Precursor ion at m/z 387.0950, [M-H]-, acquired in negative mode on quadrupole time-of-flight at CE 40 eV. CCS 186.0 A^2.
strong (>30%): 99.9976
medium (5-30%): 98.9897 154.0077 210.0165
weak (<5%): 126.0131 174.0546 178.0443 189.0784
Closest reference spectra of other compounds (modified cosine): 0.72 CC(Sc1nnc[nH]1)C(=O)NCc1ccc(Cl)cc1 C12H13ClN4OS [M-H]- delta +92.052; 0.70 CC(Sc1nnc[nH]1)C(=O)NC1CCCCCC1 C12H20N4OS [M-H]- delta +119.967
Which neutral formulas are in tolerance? C18H20N4O2S2 (-1.3 ppm), C10H21FN6O5S2 (+6.2 ppm), C12H19ClF6N2O3 (+8.9 ppm); 165 CHNOPSFCl formulas within 10 ppm
What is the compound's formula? C18H20N4O2S2
What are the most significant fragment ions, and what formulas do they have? 210.0165 C8H8N3S2-, 154.0077 C5H4N3OS-, 99.9976 C2H2N3S-
How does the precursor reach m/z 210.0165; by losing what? C10H11NO2
Double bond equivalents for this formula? 11
Groups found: amide, methoxy, thioether, benzene ring, thiophene
Give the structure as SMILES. COc1ccccc1NC(=O)C(C)Sc1nncn1CCc1cccs1
